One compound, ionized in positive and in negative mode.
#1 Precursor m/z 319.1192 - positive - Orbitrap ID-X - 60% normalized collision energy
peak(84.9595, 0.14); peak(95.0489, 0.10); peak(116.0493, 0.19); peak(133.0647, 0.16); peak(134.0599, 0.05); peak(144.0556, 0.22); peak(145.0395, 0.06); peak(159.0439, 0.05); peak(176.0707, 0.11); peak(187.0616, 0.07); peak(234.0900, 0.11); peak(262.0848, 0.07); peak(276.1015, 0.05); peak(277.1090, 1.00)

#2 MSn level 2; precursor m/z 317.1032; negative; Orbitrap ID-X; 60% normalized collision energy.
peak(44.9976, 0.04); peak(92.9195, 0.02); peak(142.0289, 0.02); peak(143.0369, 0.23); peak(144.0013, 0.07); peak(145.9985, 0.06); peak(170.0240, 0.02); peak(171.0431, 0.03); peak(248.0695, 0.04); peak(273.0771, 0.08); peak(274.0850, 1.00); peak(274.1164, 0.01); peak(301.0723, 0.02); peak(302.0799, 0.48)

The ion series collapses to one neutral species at 318.1119 from 319.1192 as [M+H]+, 318.1105 from 317.1032 as [M-H]-.
Question: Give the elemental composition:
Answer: C18H14N4O2
Question: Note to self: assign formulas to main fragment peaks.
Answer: from the [M+H]+ precursor, 277.1090 C16H13N4O+; 95.0489 C6H7O+
Question: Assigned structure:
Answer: COc1cccc(-c2cc(=O)n3[nH]c(-c4ccccc4)nc3n2)c1
